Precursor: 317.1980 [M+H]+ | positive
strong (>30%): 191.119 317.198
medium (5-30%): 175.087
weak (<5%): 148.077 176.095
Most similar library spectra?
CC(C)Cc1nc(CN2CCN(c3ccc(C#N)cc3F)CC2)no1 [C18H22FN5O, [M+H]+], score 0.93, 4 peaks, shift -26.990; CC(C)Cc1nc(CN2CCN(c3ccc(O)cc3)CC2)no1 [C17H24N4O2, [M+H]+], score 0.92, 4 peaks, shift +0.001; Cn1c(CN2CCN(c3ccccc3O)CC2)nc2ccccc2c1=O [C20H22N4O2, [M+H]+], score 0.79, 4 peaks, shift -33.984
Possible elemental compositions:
C10H24N10S (+0.4 ppm), C12H27F3N4S (-0.4 ppm), C17H24N4O2 (+2.5 ppm), C11H26F2N4O4 (-4.7 ppm), C12H22F2N8 (-8.9 ppm); 18 CHNOPSFCl formulas within 10 ppm
Formula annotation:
C17H24N4O2
Product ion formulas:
191.119 C11H15N2O+; 175.087 C10H11N2O+
What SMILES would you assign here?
CC(C)(C)c1nc(CN2CCN(c3ccccc3O)CC2)no1
Which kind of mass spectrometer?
Bruker timsTOF Pro 2
Which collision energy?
20 eV
CCS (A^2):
183.6
